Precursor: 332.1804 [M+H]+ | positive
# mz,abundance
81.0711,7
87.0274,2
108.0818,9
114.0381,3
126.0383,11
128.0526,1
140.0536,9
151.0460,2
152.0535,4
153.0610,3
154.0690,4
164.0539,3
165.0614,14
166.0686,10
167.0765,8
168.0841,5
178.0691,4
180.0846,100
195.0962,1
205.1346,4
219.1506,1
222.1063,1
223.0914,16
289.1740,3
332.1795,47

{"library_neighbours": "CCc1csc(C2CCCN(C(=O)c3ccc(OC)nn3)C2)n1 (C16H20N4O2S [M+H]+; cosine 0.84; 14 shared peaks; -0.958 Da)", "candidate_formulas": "C10H27ClFN7S (+3.0 ppm), C18H25N3OS (+3.9 ppm), C15H29N3OS2 (-6.3 ppm), C20H26ClNO (+8.5 ppm); 33 CHNOPSFCl formulas within 10 ppm", "formula": "C18H25N3OS", "smiles": "Cc1nc(C2CCCN(C(=O)C3(C#N)CCCCC3)C2)sc1C", "instrument": "Bruker timsTOF Pro 2", "collision_energy": "40 eV"}
